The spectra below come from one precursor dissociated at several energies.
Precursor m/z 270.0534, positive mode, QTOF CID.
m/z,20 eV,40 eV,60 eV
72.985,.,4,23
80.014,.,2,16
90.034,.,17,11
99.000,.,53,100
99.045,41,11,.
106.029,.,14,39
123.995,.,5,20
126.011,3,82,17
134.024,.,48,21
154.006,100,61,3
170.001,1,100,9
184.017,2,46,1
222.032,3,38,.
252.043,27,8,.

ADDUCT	[M+H]+
FRAGMENTS	252.043 C12H11ClNO3+; 222.032 C11H9ClNO2+; 184.017 C8H7ClNO2+; 170.001 C7H5ClNO2+; 154.006 C7H5ClNO+; 134.024 C7H4NO2+; 126.011 C6H5ClN+; 123.995 C6H3ClN+
FORMULA	C12H12ClNO4
SMILES	O=C(O)c1cc(NC(=O)C2CCOC2)ccc1Cl
NAME	2-chloro-5-(oxolane-3-amido)benzoic acid
